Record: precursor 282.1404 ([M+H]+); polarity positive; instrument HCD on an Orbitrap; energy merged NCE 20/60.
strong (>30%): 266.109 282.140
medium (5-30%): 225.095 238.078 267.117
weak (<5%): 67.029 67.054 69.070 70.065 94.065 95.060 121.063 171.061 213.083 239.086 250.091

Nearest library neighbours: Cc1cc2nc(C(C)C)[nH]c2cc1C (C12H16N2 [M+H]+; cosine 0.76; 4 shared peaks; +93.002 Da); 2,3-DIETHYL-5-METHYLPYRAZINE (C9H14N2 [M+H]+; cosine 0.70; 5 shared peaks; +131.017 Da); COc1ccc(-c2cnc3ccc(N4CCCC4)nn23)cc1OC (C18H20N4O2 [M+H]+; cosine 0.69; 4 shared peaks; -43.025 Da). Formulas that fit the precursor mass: C11H24ClN3OS (+0.9 ppm), C17H16FN3 (+1.1 ppm), C7H14F3N9 (+2.5 ppm), C9H20FN5O2S (+3.4 ppm), C9H23N5OS2 (-4.5 ppm); 9 CHNOPSFCl formulas within 5 ppm. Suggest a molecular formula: C17H16FN3. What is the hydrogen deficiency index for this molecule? 11. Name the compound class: Naphthalenes. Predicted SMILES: CC(C)c1cc(-c2ccc(F)c3ccccc23)nc(N)n1.
